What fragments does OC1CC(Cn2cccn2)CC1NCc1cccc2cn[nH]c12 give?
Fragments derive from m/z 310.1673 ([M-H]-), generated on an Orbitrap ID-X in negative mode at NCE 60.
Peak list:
# above 30% of base peak
67.030 / 117.045 / 130.053 / 131.061 / 146.072
# 5-30%
144.056
# below 5%
142.040 / 162.043 / 172.087
